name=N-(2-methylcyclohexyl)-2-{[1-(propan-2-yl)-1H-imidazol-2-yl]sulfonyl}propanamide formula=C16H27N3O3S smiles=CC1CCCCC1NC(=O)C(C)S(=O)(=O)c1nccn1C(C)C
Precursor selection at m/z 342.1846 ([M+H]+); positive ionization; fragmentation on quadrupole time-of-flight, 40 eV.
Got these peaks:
SHORT (0-5%): 81.046,95.061 [C5H7N2+],111.092 [C6H11N2+],133.007 [C3H5N2O2S+],186.034,229.065 [C9H13N2O3S+] | MEDIUM (5-30%): 69.046 [C3H5N2+],95.025,97.102 [C7H13+],114.997 [C3H3N2OS+],123.056,140.144 [C9H18N+],204.045 | TALL (30-100%): 187.018
